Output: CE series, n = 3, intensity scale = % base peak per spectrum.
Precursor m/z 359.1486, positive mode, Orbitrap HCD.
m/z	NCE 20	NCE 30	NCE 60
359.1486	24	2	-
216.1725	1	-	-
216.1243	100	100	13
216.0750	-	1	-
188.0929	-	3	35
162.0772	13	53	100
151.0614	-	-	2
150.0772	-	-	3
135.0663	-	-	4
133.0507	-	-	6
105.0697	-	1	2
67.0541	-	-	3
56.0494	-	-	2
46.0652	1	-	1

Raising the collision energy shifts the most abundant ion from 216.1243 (C11H14N5+) to 162.0772 (C7H8N5+).
ADDUCT	[M+H]+
FORMULA	C16H19ClN8
SMILES	CN(c1ncc(Cl)cn1)C1CCN(c2ncnc3c2ncn3C)CC1
NAME	5-chloro-N-methyl-N-[1-(9-methyl-9H-purin-6-yl)piperidin-4-yl]pyrimidin-2-amine
